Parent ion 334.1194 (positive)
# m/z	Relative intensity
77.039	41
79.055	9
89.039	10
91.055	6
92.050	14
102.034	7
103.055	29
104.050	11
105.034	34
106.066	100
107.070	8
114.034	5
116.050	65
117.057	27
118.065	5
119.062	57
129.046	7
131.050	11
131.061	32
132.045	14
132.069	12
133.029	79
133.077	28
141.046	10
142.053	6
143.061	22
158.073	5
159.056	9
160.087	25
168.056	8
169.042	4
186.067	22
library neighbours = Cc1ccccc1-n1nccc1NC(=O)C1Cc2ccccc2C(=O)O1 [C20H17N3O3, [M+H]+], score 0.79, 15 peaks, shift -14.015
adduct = [M+H]+
neutral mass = 333.1113
candidate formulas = C19H15N3O3 (+2.3 ppm), C9H13F2N9O3 (+3.5 ppm), C13H16N7O2P (+5.4 ppm), C10H21ClFN3O6 (+5.5 ppm); 69 CHNOPSFCl formulas within 10 ppm
formula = C19H15N3O3
fragments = 186.067 C10H8N3O+, 160.087 C9H10N3+, 143.061 C9H7N2+, 133.029 C8H5O2+, 116.050 C8H6N+, 105.034 C7H5O+, 103.055 C8H7+, 77.039 C6H5+
smiles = O=C(CC1OC(=O)c2ccccc21)Nc1ccnn1-c1ccccc1
instrument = Bruker timsTOF Pro 2
collision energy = 60 eV
ccs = 174.0
